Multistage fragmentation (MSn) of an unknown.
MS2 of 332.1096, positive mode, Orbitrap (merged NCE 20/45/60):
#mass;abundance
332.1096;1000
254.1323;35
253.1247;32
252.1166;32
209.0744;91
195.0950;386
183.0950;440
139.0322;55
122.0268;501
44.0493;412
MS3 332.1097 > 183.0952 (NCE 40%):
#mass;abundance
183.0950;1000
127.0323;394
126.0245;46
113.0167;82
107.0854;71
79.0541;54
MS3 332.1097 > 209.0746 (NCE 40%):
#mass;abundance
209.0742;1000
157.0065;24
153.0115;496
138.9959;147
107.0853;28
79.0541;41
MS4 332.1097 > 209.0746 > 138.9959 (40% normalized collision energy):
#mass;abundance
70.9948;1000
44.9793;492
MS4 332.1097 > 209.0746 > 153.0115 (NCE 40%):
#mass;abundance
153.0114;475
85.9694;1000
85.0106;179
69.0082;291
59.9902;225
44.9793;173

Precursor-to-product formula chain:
C13H22N3O3S2+ -(C4H7NO3S)-> C9H15N2S+
C13H22N3O3S2+ -(C3H9NO2S)-> C10H13N2OS+ -(C5H10)-> C5H3N2OS+
C13H22N3O3S2+ -(C3H9NO2S)-> C10H13N2OS+ -(C4H8)-> C6H5N2OS+
- By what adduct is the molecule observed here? [M+H]+
- Predicted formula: C13H21N3O3S2
- Please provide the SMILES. CCC1CCc2nc(NC(=O)CN(C)S(C)(=O)=O)sc2C1
